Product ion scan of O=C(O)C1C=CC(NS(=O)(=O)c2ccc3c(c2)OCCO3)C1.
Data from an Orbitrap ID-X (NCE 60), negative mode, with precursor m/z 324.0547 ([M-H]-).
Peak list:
79.981 3 H2NO2S-
94.029 10 C5H4NO-
120.045 2
122.024 100
184.007 3 C7H6NO3S-
185.987 5 C6H4NO4S-
214.018 28 C8H8NO4S-
